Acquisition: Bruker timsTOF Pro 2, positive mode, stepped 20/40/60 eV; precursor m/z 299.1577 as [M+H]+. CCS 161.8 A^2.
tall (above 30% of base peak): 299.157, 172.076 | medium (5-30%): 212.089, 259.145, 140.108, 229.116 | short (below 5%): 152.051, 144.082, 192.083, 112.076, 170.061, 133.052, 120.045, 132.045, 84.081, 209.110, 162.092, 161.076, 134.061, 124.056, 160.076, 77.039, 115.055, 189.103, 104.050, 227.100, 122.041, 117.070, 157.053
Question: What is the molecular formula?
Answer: C15H20F2N2O2
Question: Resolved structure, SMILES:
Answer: CC(C)C(=O)NC1CCN(c2ccccc2OC(F)F)C1
Question: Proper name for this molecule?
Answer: N-{1-[2-(difluoromethoxy)phenyl]pyrrolidin-3-yl}-2-methylpropanamide
